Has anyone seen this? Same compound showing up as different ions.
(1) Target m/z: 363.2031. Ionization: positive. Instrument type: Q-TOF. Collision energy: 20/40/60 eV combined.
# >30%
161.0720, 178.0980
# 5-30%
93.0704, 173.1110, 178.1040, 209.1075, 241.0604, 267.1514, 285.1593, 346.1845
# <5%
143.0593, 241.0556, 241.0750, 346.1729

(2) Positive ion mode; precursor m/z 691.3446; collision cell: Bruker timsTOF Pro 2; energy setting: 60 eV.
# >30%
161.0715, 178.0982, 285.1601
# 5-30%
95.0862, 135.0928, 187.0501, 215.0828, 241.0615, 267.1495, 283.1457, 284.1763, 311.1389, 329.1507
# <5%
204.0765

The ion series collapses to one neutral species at 345.1693 from 363.2031 as [M+NH4]+; 345.1687 from 691.3446 as [2M+H]+.
Neutral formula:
C18H23N3O4
Interpreted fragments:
from the [M+NH4]+ precursor, 285.1593 C17H21N2O2+, 267.1514 C17H19N2O+, 241.0604 C13H9N2O3+, 178.0980 C9H12N3O+, 161.0720 C9H9N2O+
Predicted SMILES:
NC(=O)N1CCc2ccc(NC(=O)C3(C(=O)O)CCCCCC3)cc21
